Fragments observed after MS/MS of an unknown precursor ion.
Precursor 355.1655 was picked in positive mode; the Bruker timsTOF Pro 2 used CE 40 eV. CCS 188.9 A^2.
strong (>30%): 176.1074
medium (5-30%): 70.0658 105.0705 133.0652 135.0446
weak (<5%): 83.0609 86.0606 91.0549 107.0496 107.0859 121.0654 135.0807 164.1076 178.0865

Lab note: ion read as [M+H]+, so M = 355.1655 - 1.0073 = 354.1582 Da.
There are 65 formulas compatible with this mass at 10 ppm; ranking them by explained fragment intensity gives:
C20H22N2O4 +0.8 ppm, 100%
C13H22N8O2S -1.2 ppm, 100%
C17H23FN2O5 -2.5 ppm, 100%
C15H23ClN6O2 +3.2 ppm, 100%
Tie-break: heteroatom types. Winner C20H22N2O4 (+0.8 ppm, RDBE 11); runner-up C13H22N8O2S needs more element kinds.
Explained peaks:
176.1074 C11H14NO+, loss of C9H9NO3
135.0807 C9H11O+, loss of C11H12N2O3
135.0446 C8H7O2+, loss of C12H16N2O2
133.0652 C9H9O+, loss of C11H14N2O3
105.0705 C8H9+, loss of C12H14N2O4
86.0606 C4H8NO+, loss of C16H15NO3
70.0658 C4H8N+, loss of C16H15NO4
Bond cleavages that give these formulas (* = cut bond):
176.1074 *C(C)N1CCOc2ccccc2C1
135.0807 *CCOc1ccccc1C*
135.0446 *Cc1ccc(C(=O)O)cc1
133.0652 *CCOc1ccccc1C*
Taken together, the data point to CC(C(=O)NCc1ccc(C(=O)O)cc1)N1CCOc2ccccc2C1 (C20H22N2O4).
